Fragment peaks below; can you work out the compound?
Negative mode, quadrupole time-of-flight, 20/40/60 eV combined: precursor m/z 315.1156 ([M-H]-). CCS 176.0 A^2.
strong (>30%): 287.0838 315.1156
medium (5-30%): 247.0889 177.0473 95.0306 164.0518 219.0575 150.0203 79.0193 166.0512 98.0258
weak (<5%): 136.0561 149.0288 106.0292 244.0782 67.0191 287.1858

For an [M-H]- ion, the uncharged species has mass 315.1156 + 1.0073 = 316.1229 Da.
Candidate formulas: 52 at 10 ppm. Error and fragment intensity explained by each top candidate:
C17H17FN2O3 +1.8 ppm, 99%
C11H18FN6O2P +5.0 ppm, 99%
C8H22FN6O2PS -5.6 ppm, 99%
C10H14F2N8O2 +6.6 ppm, 99%
No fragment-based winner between C17H17FN2O3 and C10H14F2N8O2; C17H17FN2O3 is assigned (+1.8 ppm, RDBE 10).
Top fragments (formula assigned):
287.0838 C15H12FN2O3-, loss of ethylene (C2H4)
247.0889 C13H12FN2O2-, loss of C4H4O
177.0473 C9H6FN2O-, loss of C8H10O2
164.0518 C9H7FNO-, loss of C8H9NO2
95.0306 C6H4F-, loss of C11H12N2O3
The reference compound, O=C(CNC(=O)c1ccco1)NC1(c2ccc(F)cc2)CCC1, has the formula C17H17FN2O3.
